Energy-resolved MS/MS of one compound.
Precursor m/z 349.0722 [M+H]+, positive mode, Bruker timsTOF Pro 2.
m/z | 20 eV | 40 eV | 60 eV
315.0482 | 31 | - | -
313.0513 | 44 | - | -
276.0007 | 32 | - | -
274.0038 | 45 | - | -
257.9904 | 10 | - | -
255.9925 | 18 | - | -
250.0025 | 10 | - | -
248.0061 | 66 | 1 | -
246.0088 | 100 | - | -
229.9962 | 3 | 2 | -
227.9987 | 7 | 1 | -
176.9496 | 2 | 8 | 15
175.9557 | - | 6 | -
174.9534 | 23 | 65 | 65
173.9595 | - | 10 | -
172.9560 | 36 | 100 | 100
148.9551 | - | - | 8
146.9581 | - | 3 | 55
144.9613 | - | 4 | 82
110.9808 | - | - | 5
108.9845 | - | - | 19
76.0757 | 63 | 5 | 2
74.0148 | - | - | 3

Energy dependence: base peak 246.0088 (C10H10Cl2NO2+) at low CE -> 172.9560 (C7H3Cl2O+) at high CE.
FRAGMENTS: 313.0513 C14H15Cl2N2O2+; 274.0038 C11H10Cl2NO3+; 255.9925 C11H8Cl2NO2+; 246.0088 C10H10Cl2NO2+; 172.9560 C7H3Cl2O+; 144.9613 C6H3Cl2+; 108.9845 C6H2Cl+; 76.0757 C3H10NO+
FORMULA: C14H18Cl2N2O4
SMILES: CC(O)CNC(=O)C(NC(=O)c1cc(Cl)ccc1Cl)C(C)O
